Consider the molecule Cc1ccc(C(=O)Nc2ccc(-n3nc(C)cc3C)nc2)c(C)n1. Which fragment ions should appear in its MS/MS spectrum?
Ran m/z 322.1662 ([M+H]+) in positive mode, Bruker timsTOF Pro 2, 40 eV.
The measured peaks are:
30-100%: 106.0661 [C7H8N+]; 134.0610 [C8H8NO+]; 189.1146 [C10H13N4+]; 215.0940 [C11H11N4O+]; 322.1676 [C18H20N5O+] | 5-30%: 108.0814 [C7H10N+]; 148.0879; 161.0975; 174.0672; 226.0982 [C13H12N3O+]; 281.1405
Collision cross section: 186.4
